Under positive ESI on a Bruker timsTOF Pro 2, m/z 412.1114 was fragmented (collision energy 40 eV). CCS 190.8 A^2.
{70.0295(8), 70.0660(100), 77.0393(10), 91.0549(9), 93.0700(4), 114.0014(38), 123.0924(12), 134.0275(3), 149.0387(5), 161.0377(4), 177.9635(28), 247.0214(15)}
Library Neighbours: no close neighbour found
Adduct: [M+H]+
Formula: C16H21N5O4S2
Rdbe: 9
Smiles: C#CCCC1(CCNC(=O)C2CCCN2S(=O)(=O)c2sc(=O)[nH]c2C)N=N1
